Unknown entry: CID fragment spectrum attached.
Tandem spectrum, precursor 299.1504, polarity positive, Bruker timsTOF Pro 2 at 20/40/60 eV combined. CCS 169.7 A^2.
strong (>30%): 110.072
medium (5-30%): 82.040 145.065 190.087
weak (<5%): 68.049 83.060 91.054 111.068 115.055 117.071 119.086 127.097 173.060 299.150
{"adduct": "[M+H]+", "neutral_mass": "298.1430", "precursor_ion": "C16H19N4O2+", "fragments": "190.087 C11H12NO2+; 173.060 C11H9O2+; 145.065 C10H9O+; 115.055 C9H7+; 110.072 C5H8N3+", "formula": "C16H18N4O2", "rdbe": "10", "groups": "amide, benzene ring, furan", "smiles": "Cc1ccc2occ(CC(=O)NC(C)(C)c3nnc[nH]3)c2c1"}
